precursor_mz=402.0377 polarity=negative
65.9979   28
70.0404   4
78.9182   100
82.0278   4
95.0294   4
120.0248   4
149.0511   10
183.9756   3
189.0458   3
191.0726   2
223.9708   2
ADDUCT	[M-H]-
FORMULA	C17H15BrFN5O
RDBE	12
SMILES	Cc1ccc(NC(=O)c2nnn(Cc3ccc(F)cc3)c2N)c(Br)c1
INSTRUMENT	Orbitrap ID-X
COLLISION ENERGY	NCE 60%
